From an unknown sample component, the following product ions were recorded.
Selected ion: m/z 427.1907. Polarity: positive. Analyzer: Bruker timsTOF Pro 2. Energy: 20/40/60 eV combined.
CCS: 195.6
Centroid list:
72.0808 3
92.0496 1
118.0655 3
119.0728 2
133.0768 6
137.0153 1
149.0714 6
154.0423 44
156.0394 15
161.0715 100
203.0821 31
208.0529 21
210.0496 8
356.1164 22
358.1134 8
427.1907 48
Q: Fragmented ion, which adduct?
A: [M+H]+
Q: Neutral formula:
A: C23H27ClN4O2
Q: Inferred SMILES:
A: Cn1c(=O)n(CCC(=O)NCC(c2ccccc2Cl)N2CCCC2)c2ccccc21
